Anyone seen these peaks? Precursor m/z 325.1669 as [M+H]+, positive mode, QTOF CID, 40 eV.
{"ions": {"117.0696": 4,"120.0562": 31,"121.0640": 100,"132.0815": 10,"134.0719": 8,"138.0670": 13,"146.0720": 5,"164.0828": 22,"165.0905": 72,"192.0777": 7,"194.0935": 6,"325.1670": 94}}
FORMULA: C18H20N4O2
FRAGMENTS: 194.0935 C9H12N3O2+; 192.0777 C9H10N3O2+; 164.0828 C8H10N3O+; 146.0720 C8H8N3+; 138.0670 C6H8N3O+; 134.0719 C7H8N3+; 132.0815 C9H10N+; 120.0562 C6H6N3+
SMILES: CC1c2ccccc2CN1C(=O)C1CC(O)CN1c1ccncn1
